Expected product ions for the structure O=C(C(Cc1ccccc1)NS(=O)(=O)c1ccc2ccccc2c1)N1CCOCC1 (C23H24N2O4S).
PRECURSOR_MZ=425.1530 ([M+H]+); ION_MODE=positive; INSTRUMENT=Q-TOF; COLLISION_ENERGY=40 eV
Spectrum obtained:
* 127.055, 100%
* 191.017, 39%
* 88.076, 24%
* 155.061, 7%
* 114.055, 6%
* 310.090, 6%
* 175.022, 4%
* 119.073, 3%
* 193.014, 3%
* 190.123, 2%
* 147.027, 2%
CCS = 195.0
